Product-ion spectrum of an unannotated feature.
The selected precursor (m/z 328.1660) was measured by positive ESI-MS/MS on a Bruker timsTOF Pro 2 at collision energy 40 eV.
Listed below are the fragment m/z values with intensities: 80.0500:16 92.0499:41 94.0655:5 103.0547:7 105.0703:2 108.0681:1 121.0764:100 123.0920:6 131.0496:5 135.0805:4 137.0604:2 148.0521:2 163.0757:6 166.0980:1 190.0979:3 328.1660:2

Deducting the [M+H]+ adduct from the precursor gives 328.1660 - 1.0073 = 327.1587 Da.
A 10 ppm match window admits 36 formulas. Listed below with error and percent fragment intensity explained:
C18H21N3O3 +1.3 ppm, 100%
C15H22FN3O4 -2.2 ppm, 100%
C13H22ClN7O +3.9 ppm, 100%
C12H22N7O2P +4.5 ppm, 100%
Rather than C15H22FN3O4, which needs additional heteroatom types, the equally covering C18H21N3O3 is selected (+1.3 ppm, RDBE 10).
Main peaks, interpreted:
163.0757 C10H11O2+, loss of C8H11N3O
131.0496 C9H7O+, loss of C9H15N3O2
123.0920 C7H11N2+, loss of C11H11NO3
121.0764 C7H9N2+, loss of C11H13NO3
103.0547 C8H7+, loss of C10H15N3O3
92.0499 C6H6N+, loss of C12H16N2O3
80.0500 C5H6N+, loss of C13H16N2O3
Our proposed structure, COc1cccc2c1OCC(NC(=O)N(C)Cc1ccncc1)C2, matches the formula C18H21N3O3.
